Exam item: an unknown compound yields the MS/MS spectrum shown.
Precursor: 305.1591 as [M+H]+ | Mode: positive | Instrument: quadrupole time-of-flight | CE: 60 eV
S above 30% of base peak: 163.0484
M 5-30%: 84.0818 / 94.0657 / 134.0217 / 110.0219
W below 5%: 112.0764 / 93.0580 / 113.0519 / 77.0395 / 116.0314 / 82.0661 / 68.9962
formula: C13H19F3N4O
groups: amide, secondary amine, piperidine, pyrazole, trifluoromethyl
smiles: CN(Cc1cn(C)nc1C(F)(F)F)C(=O)C1CCNCC1
